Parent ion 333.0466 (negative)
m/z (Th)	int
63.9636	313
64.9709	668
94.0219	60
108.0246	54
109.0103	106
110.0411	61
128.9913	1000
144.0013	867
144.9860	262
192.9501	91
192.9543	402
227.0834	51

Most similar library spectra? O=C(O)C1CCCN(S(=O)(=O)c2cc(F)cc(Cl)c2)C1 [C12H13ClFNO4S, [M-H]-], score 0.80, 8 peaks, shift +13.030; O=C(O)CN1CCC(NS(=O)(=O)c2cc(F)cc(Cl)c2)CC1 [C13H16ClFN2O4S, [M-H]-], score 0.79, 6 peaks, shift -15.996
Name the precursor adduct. [M-H]-
Possible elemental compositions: C12H14O11 (+0.8 ppm), C11H16Cl2N6S (+1.4 ppm), C13H13ClF2N2O4 (+2.1 ppm), C13H16ClFN2O3S (-4.6 ppm), C10H10F3N6O2P (-4.8 ppm); 107 CHNOPSFCl formulas within 10 ppm
Proposed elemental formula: C13H16ClFN2O3S
Ion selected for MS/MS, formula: C13H15ClFN2O3S-
Which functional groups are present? amide, sulfonamide, benzene ring, pyrrolidine, aryl fluoride, aryl chloride
Name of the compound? N-[(1-acetylpyrrolidin-3-yl)methyl]-3-chloro-5-fluorobenzene-1-sulfonamide
Proposed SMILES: O=S(=O)(NCC1CCN(C(C)=O)C1)c1cc(F)cc(Cl)c1
MS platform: Bruker timsTOF Pro 2
Which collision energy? 60 eV
Collision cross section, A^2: 175.1
